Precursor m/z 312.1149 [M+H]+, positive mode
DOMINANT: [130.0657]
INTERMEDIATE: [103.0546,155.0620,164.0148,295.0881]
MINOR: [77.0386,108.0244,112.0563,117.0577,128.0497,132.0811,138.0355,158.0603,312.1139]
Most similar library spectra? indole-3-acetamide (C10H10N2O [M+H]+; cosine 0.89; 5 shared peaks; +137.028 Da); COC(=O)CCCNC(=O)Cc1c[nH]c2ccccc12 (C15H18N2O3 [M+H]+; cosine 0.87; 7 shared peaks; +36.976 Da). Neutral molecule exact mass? 311.1070. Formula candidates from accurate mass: C10H14FN9S (-0.2 ppm), C17H14FN3O2 (+2.0 ppm), C9H15F6N3O2 (+2.5 ppm), C9H19ClFN7S (-6.1 ppm), C12H12F3N7 (-9.7 ppm); 40 CHNOPSFCl formulas within 10 ppm. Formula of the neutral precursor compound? C17H14FN3O2. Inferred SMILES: NC(=O)c1cc(NC(=O)Cc2c[nH]c3ccccc23)ccc1F. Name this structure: 2-fluoro-5-[2-(1H-indol-3-yl)acetamido]benzamide. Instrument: Bruker timsTOF Pro 2. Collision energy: stepped 20/40/60 eV. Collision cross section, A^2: 175.4.
